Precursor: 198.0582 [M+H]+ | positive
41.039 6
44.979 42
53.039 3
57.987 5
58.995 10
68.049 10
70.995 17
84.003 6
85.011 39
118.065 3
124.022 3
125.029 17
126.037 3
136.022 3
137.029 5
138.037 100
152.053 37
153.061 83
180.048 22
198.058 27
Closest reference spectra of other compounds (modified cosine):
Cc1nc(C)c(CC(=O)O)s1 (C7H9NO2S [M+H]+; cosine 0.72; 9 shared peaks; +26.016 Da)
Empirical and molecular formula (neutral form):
C9H11NO2S
Compound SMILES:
Cc1nc(C2CC2)sc1CC(=O)O
Which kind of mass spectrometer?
Orbitrap ID-X, MSn scans merged into one pseudo-MS2
Collision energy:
merged NCE 20/40/45/60
